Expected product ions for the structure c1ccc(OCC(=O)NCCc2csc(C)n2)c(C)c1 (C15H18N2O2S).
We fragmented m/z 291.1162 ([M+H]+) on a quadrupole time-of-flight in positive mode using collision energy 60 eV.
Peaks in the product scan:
+++ > 30 %: 84.004 85.012 91.055 [C7H7+] 126.038 [C6H8NS+]
++ 5–30 %: 113.030 [C5H7NS+] 114.038 [C5H8NS+] 124.023 [C6H6NS+] 125.030 [C6H7NS+]
+ ≤ 5 %: 77.040 [C6H5+] 93.071 [C7H9+] 100.022 [C4H6NS+] 121.066 [C8H9O+]
